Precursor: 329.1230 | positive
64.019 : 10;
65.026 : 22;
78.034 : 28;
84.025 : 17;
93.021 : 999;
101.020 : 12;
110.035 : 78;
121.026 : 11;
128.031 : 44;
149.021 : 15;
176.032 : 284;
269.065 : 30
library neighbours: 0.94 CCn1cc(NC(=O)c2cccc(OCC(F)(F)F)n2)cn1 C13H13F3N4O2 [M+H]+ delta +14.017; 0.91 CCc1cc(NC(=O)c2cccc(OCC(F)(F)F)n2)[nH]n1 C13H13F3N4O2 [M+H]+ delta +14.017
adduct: [M+H]+
formula: C14H15F3N4O2
groups: amide, pyridine, pyrazole, trifluoromethyl
smiles: CCCn1nccc1NC(=O)c1cccc(OCC(F)(F)F)n1
instrument: Bruker timsTOF Pro 2
collision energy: 60 eV
ccs: 167.8
